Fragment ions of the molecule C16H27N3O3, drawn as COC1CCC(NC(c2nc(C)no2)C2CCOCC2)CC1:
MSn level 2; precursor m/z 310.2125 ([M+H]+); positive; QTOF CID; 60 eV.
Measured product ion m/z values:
mz,intensity,formula
81.070,999,C6H9+
79.055,687,C6H7+
97.066,388,C6H9O+
77.039,195,C6H5+
67.054,137,C5H7+
69.070,75,C5H9+
114.093,68,C6H12NO+
96.081,49,C6H10N+
194.155,30,C12H20NO+
68.050,25,C4H6N+
84.081,25,C5H10N+
82.066,22,C5H8N+
CCS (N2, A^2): 173.1
